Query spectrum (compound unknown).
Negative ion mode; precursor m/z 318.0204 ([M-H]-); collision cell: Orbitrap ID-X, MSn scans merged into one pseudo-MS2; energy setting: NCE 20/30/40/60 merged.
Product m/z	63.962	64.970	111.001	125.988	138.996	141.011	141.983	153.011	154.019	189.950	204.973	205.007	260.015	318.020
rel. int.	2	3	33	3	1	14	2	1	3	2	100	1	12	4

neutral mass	319.0281
precursor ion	C12H13ClNO5S-
fragments	204.973 C7H6ClO3S-, 141.011 C7H6ClO-, 111.001 C6H4Cl-
formula	C12H14ClNO5S
smiles	C=CCN(CC(=O)O)S(=O)(=O)c1ccc(OC)c(Cl)c1
name	2-[N-(prop-2-en-1-yl)-3-chloro-4-methoxybenzenesulfonamido]acetic acid
